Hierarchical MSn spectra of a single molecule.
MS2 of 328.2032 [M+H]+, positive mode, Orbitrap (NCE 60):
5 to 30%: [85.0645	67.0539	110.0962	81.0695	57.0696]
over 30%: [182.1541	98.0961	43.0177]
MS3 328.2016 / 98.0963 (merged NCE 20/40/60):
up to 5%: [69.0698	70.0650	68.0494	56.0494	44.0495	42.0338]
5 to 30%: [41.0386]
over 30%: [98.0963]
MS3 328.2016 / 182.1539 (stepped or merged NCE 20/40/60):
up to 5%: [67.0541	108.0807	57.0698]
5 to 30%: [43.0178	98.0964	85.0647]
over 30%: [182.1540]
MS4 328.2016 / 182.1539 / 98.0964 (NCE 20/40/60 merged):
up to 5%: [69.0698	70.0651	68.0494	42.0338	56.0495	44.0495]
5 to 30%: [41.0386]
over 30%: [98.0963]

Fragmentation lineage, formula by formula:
C19H26N3O2+, minus C13H14N2O2 gives C6H12N+
C19H26N3O2+, minus C8H6N2O gives C11H20NO+, minus C5H8O gives C6H12N+
Question: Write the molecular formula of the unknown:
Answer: C19H25N3O2
Question: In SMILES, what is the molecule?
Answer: O=c1c2ccccc2ncn1CC1CCN(CC2CCCO2)CC1
